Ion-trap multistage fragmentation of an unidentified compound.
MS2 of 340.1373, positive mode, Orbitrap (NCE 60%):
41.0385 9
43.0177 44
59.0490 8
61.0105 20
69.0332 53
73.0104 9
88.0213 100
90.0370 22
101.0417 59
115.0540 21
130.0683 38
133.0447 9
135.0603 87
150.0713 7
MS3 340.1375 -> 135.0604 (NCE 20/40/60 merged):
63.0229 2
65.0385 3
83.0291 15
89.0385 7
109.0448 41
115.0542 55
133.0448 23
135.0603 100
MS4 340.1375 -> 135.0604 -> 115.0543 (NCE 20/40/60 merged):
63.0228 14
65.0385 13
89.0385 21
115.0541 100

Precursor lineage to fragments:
C17H23FNO3S+ -(C8H15NO3S)-> C9H8F+ -(FH)-> C9H7+
Adduct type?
[M+H]+
What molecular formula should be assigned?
C17H22FNO3S
Give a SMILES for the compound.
CC(=O)OC(C)(C)C(=O)N1CCSC(c2ccccc2F)CC1
